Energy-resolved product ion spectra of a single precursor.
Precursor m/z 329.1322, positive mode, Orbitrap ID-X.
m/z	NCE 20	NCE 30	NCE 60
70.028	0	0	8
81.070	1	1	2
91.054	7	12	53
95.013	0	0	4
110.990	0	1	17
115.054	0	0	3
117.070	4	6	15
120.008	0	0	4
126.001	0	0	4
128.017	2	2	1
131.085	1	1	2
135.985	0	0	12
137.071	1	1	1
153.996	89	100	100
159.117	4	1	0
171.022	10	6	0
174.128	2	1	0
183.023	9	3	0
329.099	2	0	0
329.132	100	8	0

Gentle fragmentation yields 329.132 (C18H21N2O2S+) as the main ion, while stronger fragmentation makes 153.996 (C6H4NO2S+) the main ion.
adduct: [M+H]+
fragments: 153.996 C6H4NO2S+, 135.985 C6H2NOS+, 117.070 C9H9+, 110.990 C5H3OS+, 91.054 C7H7+
formula: C18H20N2O2S
smiles: NC(=O)c1csc(C(=O)N2CCCC2CCc2ccccc2)c1
